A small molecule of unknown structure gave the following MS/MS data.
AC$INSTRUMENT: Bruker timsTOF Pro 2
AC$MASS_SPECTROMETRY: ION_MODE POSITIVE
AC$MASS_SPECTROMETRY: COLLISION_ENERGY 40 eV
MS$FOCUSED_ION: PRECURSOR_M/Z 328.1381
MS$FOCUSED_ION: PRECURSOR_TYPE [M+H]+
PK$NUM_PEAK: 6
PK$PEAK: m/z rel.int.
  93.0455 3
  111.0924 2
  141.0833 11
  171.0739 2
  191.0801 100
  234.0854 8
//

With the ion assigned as [M+H]+, the free molecule has mass 328.1381 - 1.0073 = 327.1308.
Accurate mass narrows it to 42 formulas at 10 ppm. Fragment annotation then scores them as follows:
C14H16F3N5O +0.4 ppm, 100%
C11H17F4N5O2 -3.1 ppm, 100%
C10H18N9O2P -3.9 ppm, 100%
Equal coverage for C14H16F3N5O and C11H17F4N5O2 in the MS/MS; the formula we report is C14H16F3N5O (+0.4 ppm, RDBE 8).
Identify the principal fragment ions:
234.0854 C9H11F3N3O+, loss of C5H6N2
191.0801 C8H10F3N2+, loss of C6H7N3O
Matched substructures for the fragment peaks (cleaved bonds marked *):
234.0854 *C(=O)NC(c1c(C)nn(C)c1C)C(F)(F)F
191.0801 *C(c1c(C)nn(C)c1C)C(F)(F)F
Everything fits 3-methyl-N-[2,2,2-trifluoro-1-(1,3,5-trimethyl-1H-pyrazol-4-yl)ethyl]pyrazine-2-carboxamide, C14H16F3N5O, SMILES Cc1c(C(NC(=O)c2nccnc2C)C(F)(F)F)c(C)nn1C.
